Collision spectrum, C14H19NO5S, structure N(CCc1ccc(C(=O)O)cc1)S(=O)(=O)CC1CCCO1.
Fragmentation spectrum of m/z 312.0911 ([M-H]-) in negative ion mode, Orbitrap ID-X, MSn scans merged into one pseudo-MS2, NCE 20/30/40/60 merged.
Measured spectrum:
Low abundance	166.0332 [C8H8NOS-], 183.0120, 268.1007 [C13H18NO3S-]
Less abundant	61.9705 [NOS-], 79.9811 [H2NO2S-], 118.0664 [C8H8N-], 135.0449 [C8H7O2-], 184.0435 [C8H10NO2S-], 312.0910 [C14H18NO5S-]
Abundant	63.9624 [O2S-], 64.9702 [HO2S-], 78.9733 [HNO2S-], 91.0554 [C7H7-], 93.9967 [CH4NO2S-], 164.0387 [C5H10NO3S-]
